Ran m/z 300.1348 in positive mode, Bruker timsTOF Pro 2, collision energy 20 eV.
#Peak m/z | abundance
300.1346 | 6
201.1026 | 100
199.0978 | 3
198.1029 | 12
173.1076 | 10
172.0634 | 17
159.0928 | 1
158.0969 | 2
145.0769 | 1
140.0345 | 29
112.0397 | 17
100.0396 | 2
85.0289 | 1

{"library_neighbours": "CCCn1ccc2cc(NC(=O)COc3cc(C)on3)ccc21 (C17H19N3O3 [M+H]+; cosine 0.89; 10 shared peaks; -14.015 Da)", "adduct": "[M+H]+", "formula": "C16H17N3O3", "smiles": "CCn1ccc2cc(NC(=O)COc3cc(C)on3)ccc21"}
